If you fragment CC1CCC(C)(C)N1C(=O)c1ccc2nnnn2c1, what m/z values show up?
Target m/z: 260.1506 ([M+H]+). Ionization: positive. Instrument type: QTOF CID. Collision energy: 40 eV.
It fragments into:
# LESS ABUNDANT
98.098, 121.040, 95.060, 97.103, 120.033, 108.056, 91.030, 107.062, 147.093, 80.050, 81.070
# ABUNDANT
95.086, 112.113, 119.024, 93.045, 92.037
Collision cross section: 162.4
